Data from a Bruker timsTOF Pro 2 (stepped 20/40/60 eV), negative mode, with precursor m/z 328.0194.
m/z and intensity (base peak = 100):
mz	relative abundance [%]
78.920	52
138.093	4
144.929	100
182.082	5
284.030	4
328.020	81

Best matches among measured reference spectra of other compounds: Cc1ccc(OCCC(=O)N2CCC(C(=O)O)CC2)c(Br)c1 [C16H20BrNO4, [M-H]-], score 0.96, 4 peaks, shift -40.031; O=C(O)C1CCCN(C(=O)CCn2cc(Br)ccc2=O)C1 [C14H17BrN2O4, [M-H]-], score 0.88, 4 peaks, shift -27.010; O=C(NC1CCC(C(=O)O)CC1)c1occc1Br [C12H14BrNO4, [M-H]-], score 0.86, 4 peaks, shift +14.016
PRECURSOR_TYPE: [M-H]-
Suggest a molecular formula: C13H16BrNO4
Formula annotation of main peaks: 284.030 C12H15BrNO2-; 182.082 C9H12NO3-; 144.929 C4H2BrO-; 138.093 C8H12NO-; 78.920 Br-
What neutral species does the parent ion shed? CO2 (carbon dioxide) to 284.030
Do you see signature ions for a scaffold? 78.920 = bromide
Canonical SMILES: O=C(O)CC1CCCN(C(=O)c2occc2Br)CC1
